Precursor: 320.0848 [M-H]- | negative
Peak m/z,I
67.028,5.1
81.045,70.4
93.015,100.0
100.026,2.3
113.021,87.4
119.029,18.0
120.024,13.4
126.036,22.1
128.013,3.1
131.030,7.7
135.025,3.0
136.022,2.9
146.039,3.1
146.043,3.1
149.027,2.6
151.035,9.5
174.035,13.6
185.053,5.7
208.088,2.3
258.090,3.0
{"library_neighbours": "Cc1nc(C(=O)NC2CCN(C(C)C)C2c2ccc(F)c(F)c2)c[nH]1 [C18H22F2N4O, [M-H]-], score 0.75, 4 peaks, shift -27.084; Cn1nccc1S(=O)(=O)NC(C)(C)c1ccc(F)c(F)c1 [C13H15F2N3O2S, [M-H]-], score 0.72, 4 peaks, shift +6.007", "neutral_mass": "321.0925", "candidate_formulas": "C15H13F2N3O3 (-1.3 ppm), C10H19N5O3S2 (-2.7 ppm), C18H15N3OS (-4.7 ppm); 63 CHNOPSFCl formulas within 10 ppm", "formula": "C15H13F2N3O3", "fragments": "151.035 C9H5F2-, 119.029 C8H4F-, 113.021 C6H3F2-, 93.015 C6H2F-, 81.045 C4H5N2-", "smiles": "Cn1ncc(C(=O)O)c1C(=O)NC1CC1c1cccc(F)c1F", "name": "rac-5-{[(1R,2S)-2-(2,3-difluorophenyl)cyclopropyl]carbamoyl}-1-methyl-1H-pyrazole-4-carboxylic acid", "instrument": "Bruker timsTOF Pro 2", "collision_energy": "60 eV", "ccs": "173.8"}
